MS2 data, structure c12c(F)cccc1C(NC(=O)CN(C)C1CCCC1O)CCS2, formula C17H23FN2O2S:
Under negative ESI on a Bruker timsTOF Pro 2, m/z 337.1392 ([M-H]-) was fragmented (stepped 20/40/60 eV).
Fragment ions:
127.0026 = 27.9 "C6H4FS-"
151.9971 = 9.5 "C7H3FNS-"
154.0131 = 60.3 "C7H5FNS-"
182.0444 = 35.8 "C9H9FNS-"
309.1093 = 48.7 "C15H18FN2O2S-"
337.1396 = 100.0 "C17H22FN2O2S-"
CCS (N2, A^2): 178.3
